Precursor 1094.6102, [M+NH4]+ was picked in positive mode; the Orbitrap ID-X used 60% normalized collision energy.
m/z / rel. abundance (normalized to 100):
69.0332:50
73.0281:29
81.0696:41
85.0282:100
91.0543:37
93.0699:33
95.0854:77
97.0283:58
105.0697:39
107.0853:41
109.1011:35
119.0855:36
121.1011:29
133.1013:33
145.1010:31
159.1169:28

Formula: C53H88O22
Groups: alcohol, glycoside
Smiles: CC1(C)CCC2(COC3OC(CO)C(O)C(O)C3O)C(O)CC3(C)C(=CCC4C5(C)CCC(OC6OC(COC7OC(COC8OCC(O)C(O)C8O)C(O)C(O)C7O)C(O)C(O)C6O)C(C)(C)C5CCC43C)C2C1
Reported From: Gymnema sylvestre
